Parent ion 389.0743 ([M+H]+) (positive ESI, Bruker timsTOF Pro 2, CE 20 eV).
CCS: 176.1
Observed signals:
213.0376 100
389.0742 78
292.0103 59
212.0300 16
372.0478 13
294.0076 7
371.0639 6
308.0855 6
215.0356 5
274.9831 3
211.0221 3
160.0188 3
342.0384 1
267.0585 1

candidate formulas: C10H22ClN6O2PS2 (-0.4 ppm), C17H16N4O3S2 (+1.7 ppm), C13H16ClF3N2O6 (+5.5 ppm), C25H9FN2O2 (+5.7 ppm); 208 CHNOPSFCl formulas within 10 ppm
formula: C17H16N4O3S2
fragments: 372.0478 C17H14N3O3S2+; 371.0639 C17H15N4O2S2+; 308.0855 C17H14N3OS+; 292.0103 C13H10NO3S2+; 274.9831 C13H7O3S2+; 213.0376 C13H9OS+
smiles: c1ccc(C(=O)Nc2ccn(C)n2)c(Sc2ccc(S(N)(=O)=O)cc2)c1
name: N-(1-methyl-1H-pyrazol-3-yl)-2-[(4-sulfamoylphenyl)sulfanyl]benzamide
